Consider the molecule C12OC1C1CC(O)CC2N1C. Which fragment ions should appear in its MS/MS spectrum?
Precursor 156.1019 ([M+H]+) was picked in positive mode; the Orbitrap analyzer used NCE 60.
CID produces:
strong (>30%): 42.0338 [C2H4N+] 44.0494 [C2H6N+] 45.0334 [C2H5O+] 55.0541 [C4H7+] 59.0364 84.0806 [C5H10N+] 97.0521 [C5H7NO+] 98.0599 [C5H8NO+] 110.0963 [C7H12N+] 156.1021 [C8H14NO2+]
medium (5-30%): 67.0540 [C5H7+] 68.0493 [C4H6N+] 70.0649 [C4H8N+] 73.0282 74.0598 79.0540 [C6H7+] 83.0490 [C5H7O+] 86.0599 [C4H8NO+] 94.0649 [C6H8N+] 138.0914 [C8H12NO+]
